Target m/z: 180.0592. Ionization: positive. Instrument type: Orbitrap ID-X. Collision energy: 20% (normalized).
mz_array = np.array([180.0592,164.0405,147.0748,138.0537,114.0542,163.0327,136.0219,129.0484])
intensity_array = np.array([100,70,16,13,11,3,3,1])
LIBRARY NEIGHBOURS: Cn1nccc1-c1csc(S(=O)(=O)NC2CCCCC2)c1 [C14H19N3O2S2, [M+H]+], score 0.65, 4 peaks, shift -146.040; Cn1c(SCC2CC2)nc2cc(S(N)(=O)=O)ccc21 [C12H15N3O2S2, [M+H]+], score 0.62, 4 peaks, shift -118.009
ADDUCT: [M+H]+
NEUTRAL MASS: 179.0517
FORMULA: C8H9N3S
PRECURSOR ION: C8H10N3S+
GROUPS: benzene ring; thiazole
SMILES: Cn1c(=NN)sc2ccccc21
NAME: Besthorn's hydrazone
